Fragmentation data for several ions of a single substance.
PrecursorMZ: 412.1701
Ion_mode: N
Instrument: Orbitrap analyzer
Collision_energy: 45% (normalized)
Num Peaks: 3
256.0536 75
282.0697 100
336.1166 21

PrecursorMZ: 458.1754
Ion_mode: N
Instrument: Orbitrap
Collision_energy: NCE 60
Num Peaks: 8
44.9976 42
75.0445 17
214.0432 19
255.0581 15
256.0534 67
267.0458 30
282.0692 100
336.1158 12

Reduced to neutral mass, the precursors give 413.1774 from 412.1701 as [M-H]-; 413.1772 from 458.1754 as [M+HCOO]-.
What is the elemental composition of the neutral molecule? C22H27N3O3S. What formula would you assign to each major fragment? from the [M-H]- precursor, 336.1166 C19H18N3OS-; 282.0697 C15H12N3OS-. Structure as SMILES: COCCOC1CCC(Nc2cc(=O)n(C)c3ccc(-c4cncs4)cc23)CC1. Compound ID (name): CD38 inhibitor 1.
